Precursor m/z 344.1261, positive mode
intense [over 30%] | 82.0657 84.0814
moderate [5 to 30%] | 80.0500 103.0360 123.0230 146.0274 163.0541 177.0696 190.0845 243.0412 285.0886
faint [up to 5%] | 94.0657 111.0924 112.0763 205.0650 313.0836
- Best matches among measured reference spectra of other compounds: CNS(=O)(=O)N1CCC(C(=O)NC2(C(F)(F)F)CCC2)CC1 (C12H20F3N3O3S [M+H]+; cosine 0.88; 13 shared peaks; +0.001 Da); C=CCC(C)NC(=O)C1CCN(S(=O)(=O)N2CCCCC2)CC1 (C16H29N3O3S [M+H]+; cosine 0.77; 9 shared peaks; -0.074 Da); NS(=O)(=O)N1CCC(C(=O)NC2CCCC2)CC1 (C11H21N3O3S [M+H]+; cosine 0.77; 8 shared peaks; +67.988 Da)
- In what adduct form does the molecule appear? [M+H]+
- Formulas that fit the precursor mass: C12H20F3N3O3S (+3.1 ppm), C9H19ClFN7O4 (+5.0 ppm), C12H26ClN3O2S2 (+9.7 ppm); 68 CHNOPSFCl formulas within 10 ppm
- Formula: C12H20F3N3O3S
- Which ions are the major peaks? 177.0696 C6H13N2O2S+, 163.0541 C5H11N2O2S+, 146.0274 C5H8NO2S+, 84.0814 C5H10N+, 82.0657 C5H8N+
- Sum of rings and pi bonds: 3
- Proper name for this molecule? N-(1-cyclopropyl-2,2,2-trifluoroethyl)-1-(methylsulfamoyl)piperidine-4-carboxamide
- Top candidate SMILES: CNS(=O)(=O)N1CCC(C(=O)NC(C2CC2)C(F)(F)F)CC1
- MS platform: Bruker timsTOF Pro 2
- CE: 40 eV
- Collision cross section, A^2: 172.5
